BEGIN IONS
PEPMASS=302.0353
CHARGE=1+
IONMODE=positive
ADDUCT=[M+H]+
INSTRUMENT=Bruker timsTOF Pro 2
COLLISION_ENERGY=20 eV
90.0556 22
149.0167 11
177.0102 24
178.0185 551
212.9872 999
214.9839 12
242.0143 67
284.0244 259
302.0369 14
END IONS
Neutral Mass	301.0272
Formula	C13H13Cl2NO3
Groups	carboxylic acid; amide; benzene ring; aryl chloride
Smiles	O=C(O)CCNC(=O)C1CC1c1cccc(Cl)c1Cl
